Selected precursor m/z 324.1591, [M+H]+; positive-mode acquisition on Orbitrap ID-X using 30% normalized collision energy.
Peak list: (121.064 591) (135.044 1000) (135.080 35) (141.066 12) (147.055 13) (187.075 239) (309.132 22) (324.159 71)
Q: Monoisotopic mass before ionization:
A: 323.1521
Q: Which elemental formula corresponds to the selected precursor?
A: C20H22NO3+
Q: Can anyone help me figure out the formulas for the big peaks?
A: 187.075 C12H11O2+; 135.044 C8H7O2+; 121.064 C8H9O+
Q: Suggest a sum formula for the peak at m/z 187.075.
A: C12H11O2+
Q: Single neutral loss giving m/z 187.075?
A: C8H11NO
Q: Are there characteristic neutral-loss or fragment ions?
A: 121.064 = methoxybenzyl
Q: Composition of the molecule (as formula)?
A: C20H21NO3
Q: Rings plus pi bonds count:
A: 11
Q: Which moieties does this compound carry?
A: amide; methoxy; benzene ring; furan
Q: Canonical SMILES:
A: COc1ccc(CNC(=O)c2oc3c(C)c(C)ccc3c2C)cc1
Q: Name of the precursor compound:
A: N-(4-methoxybenzyl)-3,6,7-trimethyl-1-benzofuran-2-carboxamide
